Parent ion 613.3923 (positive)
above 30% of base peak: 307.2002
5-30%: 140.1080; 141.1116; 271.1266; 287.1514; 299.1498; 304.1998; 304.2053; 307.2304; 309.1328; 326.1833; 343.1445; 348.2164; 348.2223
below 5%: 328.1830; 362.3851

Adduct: [2M+H]+
Formula: C15H25F3N2O
Precursor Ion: C30H51F6N4O2+
Fragments: 307.2002 C15H26F3N2O+, 140.1080 C8H14NO+
Smiles: CC(=O)NC1CCC(NC2CCC(C(F)(F)F)CC2)CC1
Instrument: Bruker timsTOF Pro 2
Collision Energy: 20/40/60 eV combined
Ccs: 241.2
